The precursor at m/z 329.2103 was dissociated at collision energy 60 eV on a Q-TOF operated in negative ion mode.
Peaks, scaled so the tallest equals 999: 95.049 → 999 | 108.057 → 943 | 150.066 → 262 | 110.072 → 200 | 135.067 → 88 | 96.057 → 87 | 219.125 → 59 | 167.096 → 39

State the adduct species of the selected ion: [M-H]-
State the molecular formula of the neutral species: C17H26N6O
Structure, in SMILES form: Cc1cc(NC(=O)CN2CCCC2c2c(C)nn(C)c2C)n(C)n1
